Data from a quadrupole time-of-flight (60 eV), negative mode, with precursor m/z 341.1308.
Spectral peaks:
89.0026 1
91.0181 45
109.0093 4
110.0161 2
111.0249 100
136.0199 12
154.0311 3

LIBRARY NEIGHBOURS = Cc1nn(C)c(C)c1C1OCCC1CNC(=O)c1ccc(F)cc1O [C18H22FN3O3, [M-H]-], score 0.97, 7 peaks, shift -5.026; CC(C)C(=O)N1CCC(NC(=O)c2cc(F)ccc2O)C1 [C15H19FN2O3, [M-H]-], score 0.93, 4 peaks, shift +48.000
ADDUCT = [M-H]-
CANDIDATE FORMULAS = C19H19FN2O3 (+0.3 ppm), C10H22N4O9 (-1.8 ppm), C9H20F2N8O2S (-5.0 ppm); 64 CHNOPSFCl formulas within 10 ppm
FORMULA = C19H19FN2O3
RDBE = 11
SMILES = O=C(NCC1CC(=O)N(Cc2ccccc2)C1)c1ccc(F)cc1O
